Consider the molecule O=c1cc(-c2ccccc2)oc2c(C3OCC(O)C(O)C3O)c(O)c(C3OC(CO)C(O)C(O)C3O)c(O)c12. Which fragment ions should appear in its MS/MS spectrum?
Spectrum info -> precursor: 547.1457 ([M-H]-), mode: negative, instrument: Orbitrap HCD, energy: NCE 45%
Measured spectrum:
221.0446 (3), 280.0729 (4), 281.0805 (9), 295.0599 (6), 307.0585 (3), 308.0671 (4), 309.0746 (14), 321.0752 (3), 337.0696 (100), 349.0692 (11), 367.0800 (72), 379.0806 (5), 397.0912 (4), 409.0919 (6), 427.1007 (4), 457.1157 (3)
